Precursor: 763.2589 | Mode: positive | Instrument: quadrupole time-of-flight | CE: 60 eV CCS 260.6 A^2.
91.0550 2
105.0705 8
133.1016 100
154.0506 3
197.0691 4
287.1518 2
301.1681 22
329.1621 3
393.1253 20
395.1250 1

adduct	[2M+Na]+
formula	C20H22N2O3S
fragments	197.0691 C10H10N2NaO+; 133.1016 C10H13+; 105.0705 C8H9+
rdbe	11
smiles	Cc1ccc(-c2noc(CS(=O)(=O)Cc3ccc(C(C)C)cc3)n2)cc1
